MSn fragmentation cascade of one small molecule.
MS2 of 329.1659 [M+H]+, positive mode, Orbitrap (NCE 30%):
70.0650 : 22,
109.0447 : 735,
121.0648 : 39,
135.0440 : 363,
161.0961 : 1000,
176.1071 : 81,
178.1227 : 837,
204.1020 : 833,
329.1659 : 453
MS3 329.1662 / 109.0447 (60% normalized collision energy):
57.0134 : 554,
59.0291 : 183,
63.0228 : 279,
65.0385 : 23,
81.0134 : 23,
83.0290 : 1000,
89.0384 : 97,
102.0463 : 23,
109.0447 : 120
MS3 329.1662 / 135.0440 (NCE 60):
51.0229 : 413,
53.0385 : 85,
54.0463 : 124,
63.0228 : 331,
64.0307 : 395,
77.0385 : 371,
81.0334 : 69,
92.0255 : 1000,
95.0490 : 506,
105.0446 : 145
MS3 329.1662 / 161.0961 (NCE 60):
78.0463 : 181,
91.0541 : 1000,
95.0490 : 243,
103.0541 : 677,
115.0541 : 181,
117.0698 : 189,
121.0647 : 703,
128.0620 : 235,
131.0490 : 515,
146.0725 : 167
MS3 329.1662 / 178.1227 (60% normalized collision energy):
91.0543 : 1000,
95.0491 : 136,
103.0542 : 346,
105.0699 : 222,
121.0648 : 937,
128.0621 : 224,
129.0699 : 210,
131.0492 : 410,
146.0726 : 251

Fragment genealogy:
C19H22FN2O2+, minus C12H16N2O2 gives C7H6F+
C19H22FN2O2+, minus C8H9FN2O gives C11H13O+
C19H22FN2O2+, minus C8H6FNO gives C11H16NO+
- MolecularFormula: C19H21FN2O2
- Molecular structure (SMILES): COc1ccc(C2CCN(C(=O)NCc3ccc(F)cc3)C2)cc1
